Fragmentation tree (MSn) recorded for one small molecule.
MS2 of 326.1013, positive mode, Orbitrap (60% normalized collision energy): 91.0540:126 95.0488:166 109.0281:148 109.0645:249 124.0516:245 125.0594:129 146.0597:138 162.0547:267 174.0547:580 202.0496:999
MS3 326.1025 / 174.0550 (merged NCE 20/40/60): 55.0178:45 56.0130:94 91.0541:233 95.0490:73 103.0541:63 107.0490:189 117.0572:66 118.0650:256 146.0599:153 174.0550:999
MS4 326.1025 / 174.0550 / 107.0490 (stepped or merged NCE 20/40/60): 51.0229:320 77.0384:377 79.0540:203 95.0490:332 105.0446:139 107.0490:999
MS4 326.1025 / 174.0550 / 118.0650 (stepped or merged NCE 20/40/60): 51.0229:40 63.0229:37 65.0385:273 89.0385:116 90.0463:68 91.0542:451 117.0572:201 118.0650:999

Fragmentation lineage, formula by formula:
C18H16NO5+, minus C8H8O3 gives C10H8NO2+, minus C3HNO gives C7H7O+
C18H16NO5+, minus C8H8O3 gives C10H8NO2+, minus C2O2 gives C8H8N+
Ionized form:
[M+H]+
What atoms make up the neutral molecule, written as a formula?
C18H15NO5
Q: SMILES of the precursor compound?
O=C(COc1ccc(OC)cc1)Nc1cc(=O)oc2ccccc12
What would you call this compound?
2-(4-methoxyphenoxy)-N-(2-oxo-2H-chromen-4-yl)acetamide
